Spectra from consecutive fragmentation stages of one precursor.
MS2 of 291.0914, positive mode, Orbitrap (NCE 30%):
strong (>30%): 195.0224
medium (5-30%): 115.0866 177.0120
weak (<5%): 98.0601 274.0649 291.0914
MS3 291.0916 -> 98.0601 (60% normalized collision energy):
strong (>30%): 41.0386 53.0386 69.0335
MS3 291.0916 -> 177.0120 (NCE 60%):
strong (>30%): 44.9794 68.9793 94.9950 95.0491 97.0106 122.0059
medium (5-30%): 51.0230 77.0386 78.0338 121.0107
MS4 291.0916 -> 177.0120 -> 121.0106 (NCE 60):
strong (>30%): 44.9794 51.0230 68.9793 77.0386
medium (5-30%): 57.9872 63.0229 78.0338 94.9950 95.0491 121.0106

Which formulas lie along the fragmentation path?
C13H15N4O2S+ -(C8H7N3OS)-> C5H8NO+
C13H15N4O2S+ -(C5H10N2O)-> C8H5N2OS+ -(CN2O)-> C7H5S+
{"adduct": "[M+H]+", "formula": "C13H14N4O2S", "smiles": "NC(=O)C1CCN(C(=O)c2cc(-c3cccs3)[nH]n2)C1", "name": "1-[3-(thiophen-2-yl)-1H-pyrazole-5-carbonyl]pyrrolidine-3-carboxamide"}
